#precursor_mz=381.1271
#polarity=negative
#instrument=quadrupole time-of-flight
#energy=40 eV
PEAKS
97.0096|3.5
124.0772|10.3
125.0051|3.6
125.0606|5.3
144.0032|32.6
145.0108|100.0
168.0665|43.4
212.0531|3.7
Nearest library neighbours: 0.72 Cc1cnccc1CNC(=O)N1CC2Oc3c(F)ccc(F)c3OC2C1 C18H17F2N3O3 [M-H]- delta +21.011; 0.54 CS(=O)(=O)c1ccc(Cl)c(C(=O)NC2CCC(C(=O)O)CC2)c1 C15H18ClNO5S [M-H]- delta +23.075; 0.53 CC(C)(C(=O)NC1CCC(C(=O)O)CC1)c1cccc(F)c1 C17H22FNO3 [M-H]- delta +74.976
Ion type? [M-H]-
What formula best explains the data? C18H20F2N2O5
Label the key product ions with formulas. 168.0665 C8H10NO3-; 145.0108 C6H3F2O2-; 144.0032 C6H2F2O2-
Double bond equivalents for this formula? 9
Anyone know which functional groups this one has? carboxylic acid, urea, benzene ring, pyrrolidine, aryl fluoride
What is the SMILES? O=C(O)C1CCC(NC(=O)N2CC3Oc4c(F)ccc(F)c4OC3C2)CC1
